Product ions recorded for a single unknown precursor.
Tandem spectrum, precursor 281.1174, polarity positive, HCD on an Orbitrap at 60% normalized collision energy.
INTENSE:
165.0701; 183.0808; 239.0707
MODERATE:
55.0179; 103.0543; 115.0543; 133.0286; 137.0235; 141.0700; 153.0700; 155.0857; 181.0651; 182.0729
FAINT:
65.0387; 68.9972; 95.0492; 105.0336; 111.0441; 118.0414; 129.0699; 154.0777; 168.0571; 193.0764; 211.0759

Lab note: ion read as [M+H]+, so M = 281.1174 - 1.0073 = 280.1101 Da.
A 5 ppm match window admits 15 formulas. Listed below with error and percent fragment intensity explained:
C9H18FN4O3P +0.2 ppm, 85%
C10H18ClFN4O2 -0.4 ppm, 61%
C18H16O3 +0.6 ppm, 99%
C8H14F2N6O3 +2.1 ppm, 65%
C12H17N4O2P +4.3 ppm, 72%
Fragment-based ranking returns C18H16O3; error = +0.6 ppm, RDBE = 11.
Consistent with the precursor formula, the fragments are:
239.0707 C15H11O3+, loss of propene (C3H6)
211.0759 C14H11O2+, loss of C4H6O
133.0286 C8H5O2+, loss of C10H12O
103.0543 C8H7+, loss of C10H10O3
The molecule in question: ipriflavone (C18H16O3), SMILES CC(C)Oc1ccc2c(=O)c(-c3ccccc3)coc2c1.
Class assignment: Isoflavonoids / Isoflav-2-enes
